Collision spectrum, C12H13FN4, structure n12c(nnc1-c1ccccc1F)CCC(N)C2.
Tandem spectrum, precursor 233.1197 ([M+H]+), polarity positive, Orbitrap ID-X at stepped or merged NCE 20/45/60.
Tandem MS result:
peaks = [(41.039, 2), (56.049, 16), (68.049, 14), (70.065, 4), (96.044, 2), (122.040, 13), (137.051, 3), (149.051, 2), (164.062, 3), (178.078, 14), (190.078, 29), (216.093, 20), (233.120, 100)]
